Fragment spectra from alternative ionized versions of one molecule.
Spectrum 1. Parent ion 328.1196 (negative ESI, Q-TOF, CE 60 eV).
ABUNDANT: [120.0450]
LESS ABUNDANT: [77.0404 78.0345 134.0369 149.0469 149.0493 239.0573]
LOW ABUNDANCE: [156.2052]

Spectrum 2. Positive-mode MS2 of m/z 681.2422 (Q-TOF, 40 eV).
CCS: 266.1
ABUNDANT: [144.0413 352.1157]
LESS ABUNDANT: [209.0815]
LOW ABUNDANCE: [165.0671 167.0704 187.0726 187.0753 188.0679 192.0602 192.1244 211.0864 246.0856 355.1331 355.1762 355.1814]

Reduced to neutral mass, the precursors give 329.1269 from 328.1196 as [M-H]-, 329.1265 from 681.2422 as [2M+Na]+.
{"formula": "C18H19NO5", "fragments": "from the [M-H]- precursor, 120.0450 C7H6NO-; 77.0404 C6H5-", "class": "Benzenoids / Benzene and substituted derivatives", "smiles": "c1(OC)ccc(C(CC(=O)O)NC(=O)c2ccccc2)cc1OC"}
